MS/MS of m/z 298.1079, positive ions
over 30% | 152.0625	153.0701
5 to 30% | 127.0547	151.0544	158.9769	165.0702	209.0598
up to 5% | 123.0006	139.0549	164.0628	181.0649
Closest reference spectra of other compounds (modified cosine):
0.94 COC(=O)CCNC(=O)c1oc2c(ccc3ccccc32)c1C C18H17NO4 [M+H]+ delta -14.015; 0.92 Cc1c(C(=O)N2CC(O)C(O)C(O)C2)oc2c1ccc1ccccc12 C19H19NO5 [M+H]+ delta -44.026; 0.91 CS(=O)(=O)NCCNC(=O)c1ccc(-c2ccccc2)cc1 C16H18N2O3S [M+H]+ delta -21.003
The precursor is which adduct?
[M+H]+
What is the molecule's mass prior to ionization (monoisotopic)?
297.1001
Deduce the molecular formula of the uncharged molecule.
C17H15NO4
Determine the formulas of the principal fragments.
209.0598 C14H9O2+; 165.0702 C13H9+; 153.0701 C12H9+; 152.0625 C12H8+; 151.0544 C12H7+
Suggested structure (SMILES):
Cc1c(C(=O)NCCC(=O)O)oc2c1ccc1ccccc12
MS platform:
Bruker timsTOF Pro 2
Energy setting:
60 eV
CCS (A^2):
169.9
